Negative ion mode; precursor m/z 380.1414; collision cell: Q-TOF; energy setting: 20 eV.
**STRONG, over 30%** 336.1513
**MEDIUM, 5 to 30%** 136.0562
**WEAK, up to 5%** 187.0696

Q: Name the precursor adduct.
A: [M-H]-
Q: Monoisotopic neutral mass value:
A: 381.1489
Q: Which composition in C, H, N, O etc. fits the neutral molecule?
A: C21H20FN3O3
Q: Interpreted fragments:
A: 336.1513 C20H19FN3O-; 136.0562 C8H7FN-
Q: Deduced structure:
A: O=C(O)C(c1ccc(F)cc1)N1CCC(c2nc(-c3ccccc3)no2)CC1
